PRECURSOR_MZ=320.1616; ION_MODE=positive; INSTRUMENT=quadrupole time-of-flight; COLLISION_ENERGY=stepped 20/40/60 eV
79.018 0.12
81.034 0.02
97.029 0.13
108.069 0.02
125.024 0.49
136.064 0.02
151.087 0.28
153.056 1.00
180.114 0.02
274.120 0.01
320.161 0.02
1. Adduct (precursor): [M+H]+
2. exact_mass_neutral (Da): 319.1532
3. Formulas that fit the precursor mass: C16H21N3O4 (+3.5 ppm), C16H21F4NO (-5.0 ppm), C13H25N3O4S (-7.1 ppm); 32 CHNOPSFCl formulas within 10 ppm
4. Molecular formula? C16H21N3O4
5. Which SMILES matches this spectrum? CCOC(=O)c1ccc(CNC(=O)c2cc(C(C)C)n(C)n2)o1
6. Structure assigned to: ethyl 5-({[1-methyl-5-(propan-2-yl)-1H-pyrazol-3-yl]formamido}methyl)furan-2-carboxylate
